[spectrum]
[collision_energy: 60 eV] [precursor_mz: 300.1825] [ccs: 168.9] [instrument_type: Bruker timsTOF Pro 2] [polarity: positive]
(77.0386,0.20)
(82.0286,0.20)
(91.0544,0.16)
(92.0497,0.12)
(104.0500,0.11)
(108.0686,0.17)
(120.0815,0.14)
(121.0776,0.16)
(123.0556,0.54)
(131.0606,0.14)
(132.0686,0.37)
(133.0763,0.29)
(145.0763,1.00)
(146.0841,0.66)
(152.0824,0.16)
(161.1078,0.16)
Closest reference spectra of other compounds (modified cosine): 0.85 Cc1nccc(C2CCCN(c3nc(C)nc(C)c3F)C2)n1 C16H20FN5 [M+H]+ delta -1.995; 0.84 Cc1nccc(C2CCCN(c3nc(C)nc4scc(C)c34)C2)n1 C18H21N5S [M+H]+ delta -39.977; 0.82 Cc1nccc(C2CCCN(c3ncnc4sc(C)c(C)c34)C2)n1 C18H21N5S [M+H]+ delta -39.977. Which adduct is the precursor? [M+H]+. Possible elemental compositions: C16H21N5O (+2.0 ppm), C8H25N7O3S (+4.2 ppm), C15H25NO5 (+6.5 ppm); 17 CHNOPSFCl formulas within 10 ppm. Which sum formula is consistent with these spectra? C16H21N5O. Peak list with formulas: 146.0841 C9H10N2+; 145.0763 C9H9N2+; 123.0556 C6H7N2O+. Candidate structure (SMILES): c1(OC)nc(C)cc(N2CCCC(c3ccnc(C)n3)C2)n1. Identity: 2-methoxy-4-methyl-6-[3-(2-methylpyrimidin-4-yl)piperidin-1-yl]pyrimidine.
